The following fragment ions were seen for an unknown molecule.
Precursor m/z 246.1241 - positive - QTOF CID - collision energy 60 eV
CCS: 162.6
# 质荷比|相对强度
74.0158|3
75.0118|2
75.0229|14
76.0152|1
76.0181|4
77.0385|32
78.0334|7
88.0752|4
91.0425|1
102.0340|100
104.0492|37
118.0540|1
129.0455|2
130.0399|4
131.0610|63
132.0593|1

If [M+H]+ is correct, the neutral compound is 246.1241 - 1.0073 = 245.1168 Da.
Note: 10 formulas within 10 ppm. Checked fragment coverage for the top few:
C13H15N3O2 +1.6 ppm, 100%
C10H16FN3O3 -3.0 ppm, 20%
C11H20NO3P -5.1 ppm, 43%
C12H20ClNO2 -5.8 ppm, 26%
C13H15N3O2 (+1.6 ppm, RDBE 8) gives the best fit to the product ions.
Which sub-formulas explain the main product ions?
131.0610 C8H7N2+, loss of C5H9NO2
104.0492 C7H6N+, loss of C6H10N2O2
102.0340 C7H4N+, loss of C6H12N2O2
88.0752 C4H10NO+, loss of C9H6N2O
78.0334 C5H4N+, loss of C8H12N2O2
77.0385 C6H5+, loss of C7H11N3O2; phenyl
75.0229 C6H3+, loss of C7H13N3O2
Fragmentation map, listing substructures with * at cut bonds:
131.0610 *CNc1ccc(C#N)cc1
104.0492 *c1ccc(C#N)cc1
102.0340 *c1ccc(C#N)cc1
88.0752 *N1CCOCC1
So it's N#Cc1ccc(NCC(=O)N2CCOCC2)cc1, which fits C13H15N3O2.
